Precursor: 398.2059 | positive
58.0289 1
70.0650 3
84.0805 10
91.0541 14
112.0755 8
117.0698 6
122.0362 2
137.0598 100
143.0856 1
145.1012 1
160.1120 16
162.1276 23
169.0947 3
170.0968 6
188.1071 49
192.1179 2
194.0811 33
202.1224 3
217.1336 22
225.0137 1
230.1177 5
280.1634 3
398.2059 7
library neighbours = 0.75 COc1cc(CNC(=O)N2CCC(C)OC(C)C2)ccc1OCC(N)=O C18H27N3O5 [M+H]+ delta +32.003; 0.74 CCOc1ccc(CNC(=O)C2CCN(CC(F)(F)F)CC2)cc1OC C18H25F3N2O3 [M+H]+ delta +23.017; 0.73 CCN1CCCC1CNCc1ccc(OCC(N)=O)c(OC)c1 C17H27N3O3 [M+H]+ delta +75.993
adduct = [M+H]+
candidate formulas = C15H29F6N3S (0.0 ppm), C17H36ClN3OS2 (-0.5 ppm), C15H32FN5O2S2 (+1.2 ppm), C22H27N3O4 (-3.9 ppm); 36 CHNOPSFCl formulas within 5 ppm
formula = C22H27N3O4
name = 2-benzyl-N-{[4-(carbamoylmethoxy)-3-methoxyphenyl]methyl}pyrrolidine-1-carboxamide
smiles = COc1cc(CNC(=O)N2CCCC2Cc2ccccc2)ccc1OCC(N)=O
instrument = Orbitrap ID-X
collision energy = stepped or merged NCE 20/30/60
